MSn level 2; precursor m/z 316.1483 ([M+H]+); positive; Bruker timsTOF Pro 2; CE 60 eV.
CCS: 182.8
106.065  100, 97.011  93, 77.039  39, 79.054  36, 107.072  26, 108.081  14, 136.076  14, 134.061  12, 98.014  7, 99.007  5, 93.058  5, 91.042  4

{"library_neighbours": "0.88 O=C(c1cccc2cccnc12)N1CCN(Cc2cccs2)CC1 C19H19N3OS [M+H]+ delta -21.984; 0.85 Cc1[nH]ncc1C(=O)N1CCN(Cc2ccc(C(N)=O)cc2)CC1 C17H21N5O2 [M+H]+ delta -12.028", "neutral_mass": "315.1405", "formula": "C17H21N3OS", "smiles": "Cc1ccc(C(=O)N2CCN(Cc3ccsc3)CC2)c(C)n1", "name": "1-(2,6-dimethylpyridine-3-carbonyl)-4-[(thiophen-3-yl)methyl]piperazine"}
